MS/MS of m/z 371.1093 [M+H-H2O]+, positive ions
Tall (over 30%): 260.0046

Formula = C16H24N2O5S2
Fragments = 260.0046 C9H10NO4S2+
Smiles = CC(O)CC1CCCN1C(=O)c1sccc1S(=O)(=O)N1CCOCC1
Instrument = Orbitrap ID-X
Collision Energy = NCE 30%
